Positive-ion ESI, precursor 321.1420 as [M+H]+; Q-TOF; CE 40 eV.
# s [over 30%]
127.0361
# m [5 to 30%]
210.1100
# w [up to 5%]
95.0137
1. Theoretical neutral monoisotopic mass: 320.1336
2. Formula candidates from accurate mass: C7H19F3N8OS (-2.3 ppm), C17H18F2N2O2 (+3.4 ppm), C9H22F2N4O4S (+5.4 ppm), C20H17FN2O (+7.0 ppm); 46 CHNOPSFCl formulas within 10 ppm
3. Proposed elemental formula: C17H18F2N2O2
4. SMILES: C1(NC(=O)c2ccco2)CCN(Cc2ccc(F)c(F)c2)CC1
5. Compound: N-{1-[(3,4-difluorophenyl)methyl]piperidin-4-yl}furan-2-carboxamide
